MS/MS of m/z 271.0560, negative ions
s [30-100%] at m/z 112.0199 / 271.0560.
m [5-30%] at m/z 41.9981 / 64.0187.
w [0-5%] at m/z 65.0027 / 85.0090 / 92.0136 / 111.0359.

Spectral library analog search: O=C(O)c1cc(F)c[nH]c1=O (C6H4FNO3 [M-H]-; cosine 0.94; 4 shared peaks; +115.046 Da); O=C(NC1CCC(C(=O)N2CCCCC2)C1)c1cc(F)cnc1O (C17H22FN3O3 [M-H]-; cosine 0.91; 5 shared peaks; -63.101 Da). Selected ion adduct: [M-H]-. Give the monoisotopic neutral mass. 272.0631. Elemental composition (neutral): C11H13FN2O3S. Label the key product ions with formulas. 64.0187 C4H2N-; 41.9981 CNO-. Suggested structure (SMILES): O=C(NS(=O)(=O)c1ccc(F)cn1)C1CCCC1. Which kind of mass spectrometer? Orbitrap ID-X. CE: merged NCE 20/30/60.
